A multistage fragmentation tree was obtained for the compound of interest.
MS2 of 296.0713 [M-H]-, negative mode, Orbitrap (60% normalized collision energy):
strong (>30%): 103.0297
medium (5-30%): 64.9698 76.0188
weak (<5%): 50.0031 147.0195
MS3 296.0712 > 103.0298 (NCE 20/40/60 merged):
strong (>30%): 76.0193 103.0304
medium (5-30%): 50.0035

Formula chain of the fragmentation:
C12H14N3O4S- -(C6H11NO4S)-> C6H3N2-
{"formula": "C12H15N3O4S", "smiles": "CC(C)CN(CC(=O)O)S(=O)(=O)c1cncc(C#N)c1"}
